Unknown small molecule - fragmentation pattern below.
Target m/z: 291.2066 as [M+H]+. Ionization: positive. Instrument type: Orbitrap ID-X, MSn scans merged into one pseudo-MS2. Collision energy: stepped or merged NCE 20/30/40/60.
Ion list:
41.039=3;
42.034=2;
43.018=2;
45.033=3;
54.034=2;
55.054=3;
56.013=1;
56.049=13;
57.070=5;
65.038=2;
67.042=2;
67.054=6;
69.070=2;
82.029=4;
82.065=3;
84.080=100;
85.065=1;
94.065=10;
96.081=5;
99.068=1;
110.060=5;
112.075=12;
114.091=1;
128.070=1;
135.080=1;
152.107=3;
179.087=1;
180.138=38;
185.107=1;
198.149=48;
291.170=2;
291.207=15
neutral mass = 290.1994
precursor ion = C17H27N2O2+
fragments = 198.149 C11H20NO2+, 180.138 C11H18NO+, 112.075 C6H10NO+, 94.065 C6H8N+, 84.080 C5H10N+, 67.054 C5H7+, 57.070 C4H9+, 56.049 C3H6N+
diagnostic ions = 84.080 = tetrahydropyridinium (piperidine type), 57.070 = butyl cation
formula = C17H26N2O2
groups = amide, alcohol, aniline nitrogen, benzene ring, piperidine
smiles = N(c1ccccc1)C1CCCN(C(=O)C(O)C(C)CC)C1
